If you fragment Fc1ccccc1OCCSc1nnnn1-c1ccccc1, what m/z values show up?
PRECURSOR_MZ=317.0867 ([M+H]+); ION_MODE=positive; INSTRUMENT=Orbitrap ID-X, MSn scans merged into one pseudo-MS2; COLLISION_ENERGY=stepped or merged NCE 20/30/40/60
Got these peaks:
44.9793 (int. 23), 71.0290 (int. 23), 75.0229 (int. 38), 91.0540 (int. 44), 109.0446 (int. 44), 115.0011 (int. 56), 117.0446 (int. 20), 122.0057 (int. 21), 139.0553 (int. 78), 142.9960 (int. 100), 149.0167 (int. 30), 150.0245 (int. 33), 151.0324 (int. 19), 171.0274 (int. 59), 274.0699 (int. 31), 317.0852 (int. 33)
